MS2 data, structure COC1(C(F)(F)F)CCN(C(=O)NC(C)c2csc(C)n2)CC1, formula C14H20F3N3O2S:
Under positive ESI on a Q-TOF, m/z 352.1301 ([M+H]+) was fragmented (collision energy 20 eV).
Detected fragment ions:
abundant [> 30 %]	126.0380,169.0438,184.0953 [C7H13F3NO+],352.1312 [C14H21F3N3O2S+]
low abundance [≤ 5 %]	210.0742,227.1009
Collision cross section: 178.2
